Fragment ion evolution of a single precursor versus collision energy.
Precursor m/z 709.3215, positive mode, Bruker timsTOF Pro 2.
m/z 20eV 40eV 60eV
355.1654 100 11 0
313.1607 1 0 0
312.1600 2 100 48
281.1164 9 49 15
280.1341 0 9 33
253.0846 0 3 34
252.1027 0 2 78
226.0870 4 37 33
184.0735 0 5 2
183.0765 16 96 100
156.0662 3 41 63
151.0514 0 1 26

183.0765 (C8H11N2O3+) becomes the base peak at high energy, while 355.1654 (C20H23N2O4+) holds that role at low energy.
Q: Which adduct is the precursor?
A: [2M+H]+
Q: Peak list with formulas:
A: 355.1654 C20H23N2O4+, 312.1600 C19H22NO3+, 281.1164 C18H17O3+, 280.1341 C18H18NO2+, 252.1027 C16H14NO2+, 226.0870 C14H12NO2+, 183.0765 C8H11N2O3+, 156.0662 C7H10NO3+
Q: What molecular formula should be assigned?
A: C20H22N2O4
Q: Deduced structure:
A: CCOc1ccc2ccccc2c1C1NC(=O)N(C)C(C)=C1C(=O)OC
Q: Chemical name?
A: methyl 4-(2-ethoxynaphthalen-1-yl)-1,6-dimethyl-2-oxo-1,2,3,4-tetrahydropyrimidine-5-carboxylate
